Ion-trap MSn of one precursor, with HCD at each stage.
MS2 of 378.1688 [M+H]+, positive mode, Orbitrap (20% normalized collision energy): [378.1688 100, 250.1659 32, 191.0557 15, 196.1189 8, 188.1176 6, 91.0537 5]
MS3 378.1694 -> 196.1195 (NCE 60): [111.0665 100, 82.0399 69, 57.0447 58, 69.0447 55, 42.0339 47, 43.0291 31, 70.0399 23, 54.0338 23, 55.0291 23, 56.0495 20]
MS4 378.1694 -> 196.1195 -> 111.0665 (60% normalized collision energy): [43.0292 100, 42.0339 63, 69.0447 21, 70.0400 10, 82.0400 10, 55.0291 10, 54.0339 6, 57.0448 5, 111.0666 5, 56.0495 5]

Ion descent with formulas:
C18H25ClN5O2+ -(C10H11ClO)-> C8H14N5O+ -(C4H7NO)-> C4H7N4+
formula: C18H24ClN5O2
smiles: CC(C)NC(=O)c1nnc(N2CCC(Oc3ccccc3Cl)CC2)n1C
